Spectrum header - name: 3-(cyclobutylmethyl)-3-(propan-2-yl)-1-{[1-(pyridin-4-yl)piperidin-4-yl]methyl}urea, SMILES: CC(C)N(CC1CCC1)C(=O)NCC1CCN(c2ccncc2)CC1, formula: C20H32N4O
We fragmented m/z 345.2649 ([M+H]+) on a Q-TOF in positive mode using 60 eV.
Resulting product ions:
**high (>30%)** 218.129 [C12H16N3O+]
**mid (5-30%)** 107.062 [C6H7N2+] 108.069 [C6H8N2+] 120.071 [C7H8N2+] 133.077 [C8H9N2+] 161.108 [C10H13N2+] 175.124 [C11H15N2+]
**low (<5%)** 147.093 [C9H11N2+]
CCS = 194.0
